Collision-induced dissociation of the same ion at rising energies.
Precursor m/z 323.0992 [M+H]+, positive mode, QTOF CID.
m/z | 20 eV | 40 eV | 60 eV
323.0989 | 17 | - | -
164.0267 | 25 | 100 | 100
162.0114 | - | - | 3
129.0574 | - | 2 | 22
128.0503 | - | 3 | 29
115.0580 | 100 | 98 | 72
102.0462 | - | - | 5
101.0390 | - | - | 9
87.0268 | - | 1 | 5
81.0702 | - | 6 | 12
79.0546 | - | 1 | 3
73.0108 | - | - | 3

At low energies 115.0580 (C6H11S+) dominates the spectrum; 164.0267 (C9H7ClN+) does so at high energies.
- Predicted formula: C16H19ClN2OS
- Propose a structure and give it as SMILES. O=C(Cc1c[nH]c2ccc(Cl)cc12)NCC1CCSCC1
